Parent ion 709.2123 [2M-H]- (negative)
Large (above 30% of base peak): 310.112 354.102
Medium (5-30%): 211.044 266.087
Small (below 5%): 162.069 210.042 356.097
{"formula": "C16H21NO6S", "rdbe": "7", "smiles": "CC1OCCN(S(=O)(=O)c2cccc3c2OC(C)(C)C3)C1C(=O)O", "name": "(2R,3S)-4-[(2,2-dimethyl-2,3-dihydro-1-benzofuran-7-yl)sulfonyl]-2-methylmorpholine-3-carboxylic acid", "instrument": "Bruker timsTOF Pro 2", "collision_energy": "40 eV", "ccs": "245.8"}
